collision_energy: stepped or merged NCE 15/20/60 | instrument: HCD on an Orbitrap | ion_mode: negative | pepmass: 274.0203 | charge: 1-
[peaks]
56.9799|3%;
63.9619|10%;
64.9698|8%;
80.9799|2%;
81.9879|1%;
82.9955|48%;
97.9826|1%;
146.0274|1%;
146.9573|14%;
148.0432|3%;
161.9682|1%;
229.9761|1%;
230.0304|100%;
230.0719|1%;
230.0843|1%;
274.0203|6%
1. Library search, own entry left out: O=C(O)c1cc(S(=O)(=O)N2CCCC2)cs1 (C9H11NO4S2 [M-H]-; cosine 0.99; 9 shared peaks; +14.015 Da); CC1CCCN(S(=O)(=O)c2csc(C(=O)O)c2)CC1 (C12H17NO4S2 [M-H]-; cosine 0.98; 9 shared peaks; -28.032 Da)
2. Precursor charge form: [M-H]-
3. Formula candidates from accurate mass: C9H9NO9 (-0.6 ppm), C11H12ClFNO2P (-0.9 ppm), C7H9ClF3N3O3 (-3.2 ppm), C10H13NO4S2 (-3.7 ppm), C5H9Cl2F2N7 (+4.1 ppm); 18 CHNOPSFCl formulas within 5 ppm
4. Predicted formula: C10H13NO4S2
5. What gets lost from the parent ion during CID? CO2 (carbon dioxide) to 230.0304
6. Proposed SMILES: O=C(O)c1cc(S(=O)(=O)N2CCCCC2)cs1
7. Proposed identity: 4-(piperidine-1-sulfonyl)thiophene-2-carboxylic acid
